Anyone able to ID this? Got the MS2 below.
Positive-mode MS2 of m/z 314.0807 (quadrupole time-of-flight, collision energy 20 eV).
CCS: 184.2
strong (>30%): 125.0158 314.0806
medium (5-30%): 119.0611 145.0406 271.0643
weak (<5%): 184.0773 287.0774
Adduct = [M+H]+
Formula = C15H12ClN5O
Groups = amide, benzene ring, aryl chloride
Smiles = O=C(NCc1ccccc1Cl)c1cccc(-n2cnnn2)c1
